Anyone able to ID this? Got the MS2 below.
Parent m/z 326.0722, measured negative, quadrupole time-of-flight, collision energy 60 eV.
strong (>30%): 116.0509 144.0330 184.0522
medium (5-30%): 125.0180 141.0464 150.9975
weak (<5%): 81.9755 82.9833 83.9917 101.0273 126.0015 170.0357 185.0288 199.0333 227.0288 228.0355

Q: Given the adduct [M-H]-, what is the neutral mass? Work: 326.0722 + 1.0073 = 327.0795 Da.
Mass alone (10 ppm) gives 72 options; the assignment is C15H13N5O2S, error +1.5 ppm, RDBE 12.
Product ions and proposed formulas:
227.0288 C12H7N2OS-, loss of C3H5N3O
170.0357 C9H4N3O-, loss of C6H8N2OS
150.9975 C6H3N2OS-, loss of C9H9N3O
125.0180 C5H5N2S-, loss of C10H7N3O2
Pretty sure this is O=C(Nc1nc2c(s1)COCC2)c1ccc(-n2ccnn2)cc1 - formula checks out as C15H13N5O2S.
